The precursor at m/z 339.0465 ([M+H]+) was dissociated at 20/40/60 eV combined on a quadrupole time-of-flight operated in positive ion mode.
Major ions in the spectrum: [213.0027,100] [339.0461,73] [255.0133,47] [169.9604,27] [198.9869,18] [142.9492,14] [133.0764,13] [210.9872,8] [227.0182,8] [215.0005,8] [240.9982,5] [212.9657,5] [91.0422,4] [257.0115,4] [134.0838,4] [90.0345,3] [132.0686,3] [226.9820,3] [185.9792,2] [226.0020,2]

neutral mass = 338.0378
precursor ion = C13H16BrN4O2+
fragments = 255.0133 C10H12BrN2O+, 240.9982 C9H10BrN2O+, 227.0182 C9H12BrN2+, 213.0027 C8H10BrN2+, 210.9872 C8H8BrN2+, 198.9869 C7H8BrN2+, 169.9604 C6H5BrN+, 133.0764 C8H9N2+
formula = C13H15BrN4O2
rdbe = 8
groups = aniline nitrogen, pyridine, morpholine, aryl bromide
name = 4-(5-bromo-6-methylpyridin-2-yl)-2-(5-methyl-1,3,4-oxadiazol-2-yl)morpholine
smiles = Cc1nnc(C2CN(c3ccc(Br)c(C)n3)CCO2)o1
